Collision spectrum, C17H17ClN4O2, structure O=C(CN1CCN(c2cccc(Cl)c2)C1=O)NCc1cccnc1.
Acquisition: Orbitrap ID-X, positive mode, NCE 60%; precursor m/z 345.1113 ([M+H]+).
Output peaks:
[44.049   4, 56.049   41, 92.049   12, 138.010   5, 152.026   3, 164.026   6, 181.053   6, 209.048   100]
